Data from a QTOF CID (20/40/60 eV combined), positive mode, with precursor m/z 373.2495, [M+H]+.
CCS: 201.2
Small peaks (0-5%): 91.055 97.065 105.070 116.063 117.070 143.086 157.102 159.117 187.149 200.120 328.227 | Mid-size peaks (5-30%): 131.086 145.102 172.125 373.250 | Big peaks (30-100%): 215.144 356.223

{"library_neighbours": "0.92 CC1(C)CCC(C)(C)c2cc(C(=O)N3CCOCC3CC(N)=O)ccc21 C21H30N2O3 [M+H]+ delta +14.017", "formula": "C22H32N2O3", "precursor_ion": "C22H33N2O3+", "fragments": "356.223 C22H30NO3+, 328.227 C21H30NO2+, 215.144 C15H19O+, 200.120 C14H16O+, 172.125 C13H16+, 145.102 C11H13+, 131.086 C10H11+", "neutral_losses": "H3N (ammonia) to 356.223; CH3NO (formamide (or NH3 + CO)) to 328.227", "name": "4-{[(5,5,8,8-tetramethyl-5,6,7,8-tetrahydronaphthalen-2-yl)formamido]methyl}oxane-4-carboxamide", "smiles": "CC1(C)CCC(C)(C)c2cc(C(=O)NCC3(C(N)=O)CCOCC3)ccc21"}
